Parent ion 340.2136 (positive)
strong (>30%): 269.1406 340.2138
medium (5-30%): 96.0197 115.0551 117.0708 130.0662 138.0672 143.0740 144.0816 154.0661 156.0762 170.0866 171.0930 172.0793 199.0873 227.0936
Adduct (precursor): [M+H]+
Formulas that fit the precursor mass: C19H25N5O (+1.2 ppm), C15H30FNO6 (+1.8 ppm), C16H26FN5O2 (-2.2 ppm), C17H30N3O2P (-3.7 ppm), C18H29NO5 (+5.2 ppm); 23 CHNOPSFCl formulas within 10 ppm
Candidate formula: C19H25N5O
Library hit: 1-[1-(propan-2-yl)-1H-1,2,3-triazole-4-carbonyl]-4-[(pyrrolidin-1-yl)methyl]-2,3-dihydro-1H-indole
Report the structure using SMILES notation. CC(C)n1cc(C(=O)N2CCc3c(CN4CCCC4)cccc32)nn1
Instrument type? Bruker timsTOF Pro 2
Which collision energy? stepped 20/40/60 eV
Collision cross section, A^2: 194.3
